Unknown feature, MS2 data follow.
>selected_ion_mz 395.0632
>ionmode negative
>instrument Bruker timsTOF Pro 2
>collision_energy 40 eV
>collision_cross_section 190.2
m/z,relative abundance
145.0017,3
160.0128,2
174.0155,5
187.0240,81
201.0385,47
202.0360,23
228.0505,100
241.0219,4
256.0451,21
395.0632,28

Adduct [M-H]- -> M = 395.0632 + 1.0073 = 396.0705 Da
A 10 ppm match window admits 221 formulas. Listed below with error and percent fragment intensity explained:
C18H12N4O7 -0.3 ppm, 100%
C14H17ClN8S2 -0.3 ppm, 100%
C14H8F4N8O2 -0.4 ppm, 100%
C19H11ClF2N6 +0.8 ppm, 100%
C16H12ClF3N6O -2.1 ppm, 100%
Explained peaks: C16H12ClF3N6O ties C18H12N4O7. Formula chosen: C16H12ClF3N6O (-2.1 ppm, RDBE 12).
Top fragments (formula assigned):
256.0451 C9H5F3N5O-, loss of C7H6ClN
228.0505 C8H5F3N5-, loss of C8H6ClNO
201.0385 C7H4F3N4-, loss of C9H7ClN2O
187.0240 C6H2F3N4-, loss of C10H9ClN2O
Matched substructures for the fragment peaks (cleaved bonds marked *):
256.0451 *CC(Nc1cc(C(F)(F)F)nc2ncnn12)C(*)=O
228.0505 *CC(*)Nc1cc(C(F)(F)F)nc2ncnn12
187.0240 *c1cc(C(F)(F)F)nc2ncnn12
The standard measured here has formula C16H12ClF3N6O and structure Clc1ccc(N2CCC(Nc3cc(C(F)(F)F)nc4ncnn34)C2=O)cc1.
